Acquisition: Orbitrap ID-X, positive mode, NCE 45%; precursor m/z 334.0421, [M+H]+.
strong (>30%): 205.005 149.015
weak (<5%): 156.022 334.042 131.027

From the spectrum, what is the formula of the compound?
C15H12ClN3O2S
Can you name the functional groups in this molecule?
amide; benzene ring; furan; aryl chloride
SMILES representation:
CCc1nnc(NC(=O)c2ccc(-c3ccccc3Cl)o2)s1
